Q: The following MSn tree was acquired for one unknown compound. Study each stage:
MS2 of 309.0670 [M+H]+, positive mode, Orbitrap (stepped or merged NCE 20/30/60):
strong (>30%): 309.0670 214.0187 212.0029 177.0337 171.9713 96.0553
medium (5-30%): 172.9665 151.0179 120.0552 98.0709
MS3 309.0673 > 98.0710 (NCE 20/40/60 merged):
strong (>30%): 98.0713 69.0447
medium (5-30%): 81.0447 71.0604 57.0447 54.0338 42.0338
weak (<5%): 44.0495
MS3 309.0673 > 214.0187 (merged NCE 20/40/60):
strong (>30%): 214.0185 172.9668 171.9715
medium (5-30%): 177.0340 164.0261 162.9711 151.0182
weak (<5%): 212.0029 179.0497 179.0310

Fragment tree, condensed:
C14H15Cl2N4+ -(C4H5N3)-> C10H10Cl2N+
formula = C14H14Cl2N4
smiles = Clc1ccc(N2CCC(Nc3cnccn3)C2)cc1Cl
